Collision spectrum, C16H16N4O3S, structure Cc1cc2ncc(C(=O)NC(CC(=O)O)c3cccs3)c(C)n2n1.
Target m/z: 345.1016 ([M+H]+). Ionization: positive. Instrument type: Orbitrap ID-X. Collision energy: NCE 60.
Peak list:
+++ (>30%)	113.0052 / 146.0710 / 174.0661
++ (5-30%)	85.0103 / 105.0444 / 119.0600
+ (<5%)	78.0335 / 112.0212
